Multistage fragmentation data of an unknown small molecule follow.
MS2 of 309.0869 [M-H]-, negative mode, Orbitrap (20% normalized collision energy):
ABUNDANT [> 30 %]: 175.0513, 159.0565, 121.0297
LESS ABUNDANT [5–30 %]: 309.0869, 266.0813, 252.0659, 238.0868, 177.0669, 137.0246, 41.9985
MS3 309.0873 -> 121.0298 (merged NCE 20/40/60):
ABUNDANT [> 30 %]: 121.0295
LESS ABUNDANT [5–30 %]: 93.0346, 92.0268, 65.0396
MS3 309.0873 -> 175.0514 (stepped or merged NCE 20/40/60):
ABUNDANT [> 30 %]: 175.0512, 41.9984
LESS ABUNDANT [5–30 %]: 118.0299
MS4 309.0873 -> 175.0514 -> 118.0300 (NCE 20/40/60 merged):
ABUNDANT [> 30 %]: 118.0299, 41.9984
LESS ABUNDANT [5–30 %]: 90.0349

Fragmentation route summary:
C17H13N2O4- -(C10H8N2O2)-> C7H5O2-
C17H13N2O4- -(C8H6O2)-> C9H7N2O2- -(C2H3NO)-> C7H4NO-
Give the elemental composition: C17H14N2O4
Which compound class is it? Organoheterocyclic compounds > Benzodiazepines > 1,4-benzodiazepines
Report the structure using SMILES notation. CN1C(=O)c2ccccc2NC(=O)C12OC2c1cccc(O)c1
Known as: (-)-Cyclopenol
Most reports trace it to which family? Trichocomaceae
